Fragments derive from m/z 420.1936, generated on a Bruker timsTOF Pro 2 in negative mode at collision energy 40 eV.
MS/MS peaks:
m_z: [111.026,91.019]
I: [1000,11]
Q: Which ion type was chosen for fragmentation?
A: [M+HCOO]-
Q: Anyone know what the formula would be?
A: C20H26FN3O3
Q: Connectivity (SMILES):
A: CC(CNC(=O)C1CCOC1c1ccnn1C(C)C)Oc1ccccc1F
